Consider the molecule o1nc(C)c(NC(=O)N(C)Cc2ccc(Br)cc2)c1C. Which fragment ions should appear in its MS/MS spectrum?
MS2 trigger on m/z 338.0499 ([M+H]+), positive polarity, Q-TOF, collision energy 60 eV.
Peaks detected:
DOMINANT [above 30% of base peak]: [90.047 [C7H6+], 168.965 [C7H6Br+]]
INTERMEDIATE [5-30%]: [89.039 [C7H5+]]
CCS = 168.8
